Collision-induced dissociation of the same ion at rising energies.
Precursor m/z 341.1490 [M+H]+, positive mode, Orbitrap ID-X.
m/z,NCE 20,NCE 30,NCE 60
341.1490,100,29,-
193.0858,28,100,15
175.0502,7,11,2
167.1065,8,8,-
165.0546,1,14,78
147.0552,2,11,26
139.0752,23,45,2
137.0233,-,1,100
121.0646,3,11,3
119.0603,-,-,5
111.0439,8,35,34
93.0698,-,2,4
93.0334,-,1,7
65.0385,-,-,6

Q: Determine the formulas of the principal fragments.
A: 193.0858 C11H13O3+; 175.0502 C9H7N2O2+; 165.0546 C9H9O3+; 147.0552 C8H7N2O+; 139.0752 C8H11O2+; 121.0646 C8H9O+
Q: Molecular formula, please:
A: C19H20N2O4
Q: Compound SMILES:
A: CCOc1ccc(C(=O)Nc2ccc3c(c2)CC(=O)N3)cc1OCC
